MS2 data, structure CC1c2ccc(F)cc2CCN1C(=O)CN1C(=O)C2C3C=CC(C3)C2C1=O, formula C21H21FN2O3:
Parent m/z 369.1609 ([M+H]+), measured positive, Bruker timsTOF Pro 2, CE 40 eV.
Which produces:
* [79.054,3] <C6H7+>
* [82.029,3] <C4H4NO+>
* [109.045,5] <C7H6F+>
* [110.024,100] <C5H4NO2+>
* [138.019,3] <C6H4NO3+>
* [149.077,42] <C10H10F+>
* [166.103,86] <C10H13FN+>
* [176.071,7] <C10H10NO2+>
* [178.103,9] <C11H13FN+>
* [285.104,3] <C16H14FN2O2+>
* [303.114,37] <C16H16FN2O3+>
Collision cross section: 183.2
